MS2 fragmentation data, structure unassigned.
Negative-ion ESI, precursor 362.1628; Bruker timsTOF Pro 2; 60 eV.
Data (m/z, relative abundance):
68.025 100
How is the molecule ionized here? [M+HCOO]-
Elemental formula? C16H20FN5O
Give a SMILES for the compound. N(CC1(c2cccc(F)c2)CC1)C(=O)NC(C)Cn1cncn1
